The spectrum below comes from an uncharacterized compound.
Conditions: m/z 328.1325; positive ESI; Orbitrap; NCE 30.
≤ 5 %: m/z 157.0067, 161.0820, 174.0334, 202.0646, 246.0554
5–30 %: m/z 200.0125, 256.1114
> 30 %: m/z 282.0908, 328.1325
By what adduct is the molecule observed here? [M+H]+
Annotated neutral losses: C2H6O (ethanol) to 282.0908
Proposed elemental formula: C14H21N3O4S
Candidate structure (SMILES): CCOC(=O)NS(=O)(=O)c1cnccc1NC1CCCCC1
